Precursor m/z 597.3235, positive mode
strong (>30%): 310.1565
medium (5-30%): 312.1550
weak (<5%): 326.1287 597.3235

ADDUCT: [2M+Na]+
FORMULA: C13H25N3O2S
INSTRUMENT: Bruker timsTOF Pro 2
COLLISION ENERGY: 20 eV
CCS: 249.4
